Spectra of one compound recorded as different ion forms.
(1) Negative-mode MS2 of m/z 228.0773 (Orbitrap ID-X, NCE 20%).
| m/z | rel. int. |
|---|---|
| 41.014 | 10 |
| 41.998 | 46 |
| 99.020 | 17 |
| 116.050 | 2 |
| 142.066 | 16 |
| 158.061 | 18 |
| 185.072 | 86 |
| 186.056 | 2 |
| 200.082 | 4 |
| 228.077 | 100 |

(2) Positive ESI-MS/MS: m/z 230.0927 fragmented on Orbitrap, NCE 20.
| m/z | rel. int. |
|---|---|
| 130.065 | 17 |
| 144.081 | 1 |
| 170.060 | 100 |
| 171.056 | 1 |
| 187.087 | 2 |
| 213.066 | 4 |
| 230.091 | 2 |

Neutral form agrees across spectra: 229.0846 from 228.0773 as [M-H]-, 229.0854 from 230.0927 as [M+H]+.
Formula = C12H11N3O2
Fragments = from the [M+H]+ precursor, 213.066 C12H9N2O2+, 170.060 C11H8NO+, 130.065 C9H8N+
Class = Organoheterocyclic compounds > Indoles and derivatives > Indoles
Name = (5R)-2-imino-5-(1H-indol-3-ylmethyl)-5H-1,3-oxazol-4-ol
Smiles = NC1=NC(=O)C(Cc2c[nH]c3ccccc23)O1
